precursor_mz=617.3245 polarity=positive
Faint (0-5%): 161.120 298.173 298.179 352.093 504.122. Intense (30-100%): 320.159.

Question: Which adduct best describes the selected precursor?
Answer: [2M+Na]+
Question: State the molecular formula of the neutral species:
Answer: C14H23N3O4
Question: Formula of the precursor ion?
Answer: C28H46N6NaO8+
Question: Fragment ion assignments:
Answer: 320.159 C14H23N3NaO4+
Question: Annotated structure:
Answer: CNC(=O)CC1(O)CCCN(C(=O)C2CN(C(C)=O)C2)C1
Question: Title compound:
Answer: 2-[1-(1-acetylazetidine-3-carbonyl)-3-hydroxypiperidin-3-yl]-N-methylacetamide
Question: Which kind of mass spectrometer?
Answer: Bruker timsTOF Pro 2
Question: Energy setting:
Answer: 20 eV
Question: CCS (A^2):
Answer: 225.7
